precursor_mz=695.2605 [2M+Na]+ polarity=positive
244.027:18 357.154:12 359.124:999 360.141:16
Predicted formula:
C16H21ClN4O2
MS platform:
Bruker timsTOF Pro 2
CE:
40 eV
Collision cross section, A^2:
245.3
